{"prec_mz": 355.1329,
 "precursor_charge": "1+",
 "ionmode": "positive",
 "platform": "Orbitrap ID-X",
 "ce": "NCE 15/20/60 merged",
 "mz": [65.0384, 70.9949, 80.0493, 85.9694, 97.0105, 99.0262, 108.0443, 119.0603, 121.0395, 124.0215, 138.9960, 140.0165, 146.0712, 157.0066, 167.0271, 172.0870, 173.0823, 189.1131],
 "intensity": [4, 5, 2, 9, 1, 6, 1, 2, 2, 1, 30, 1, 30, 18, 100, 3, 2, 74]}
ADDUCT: [M+H]+
NEUTRAL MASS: 354.1263
PRECURSOR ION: C17H19N6OS+
FORMULA: C17H18N6OS
GROUPS: nitrile; urea; pyridine; piperazine; thiazole
SMILES: N#Cc1ccc(N2CCN(C(=O)Nc3nc(C4CC4)cs3)CC2)nc1
